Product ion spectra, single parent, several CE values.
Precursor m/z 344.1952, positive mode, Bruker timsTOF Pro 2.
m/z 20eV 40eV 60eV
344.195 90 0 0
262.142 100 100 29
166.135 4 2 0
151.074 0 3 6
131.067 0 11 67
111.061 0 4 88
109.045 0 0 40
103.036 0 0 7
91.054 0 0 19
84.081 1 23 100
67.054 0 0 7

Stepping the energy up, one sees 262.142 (C13H19F3NO+) lose its lead to 84.081 (C5H10N+).
Ionized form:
[M+H]+
Top-ranked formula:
C17H24F3N3O
Structure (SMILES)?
Cc1cnn(CC2CCCN2C(=O)C2CCCCC2C(F)(F)F)c1
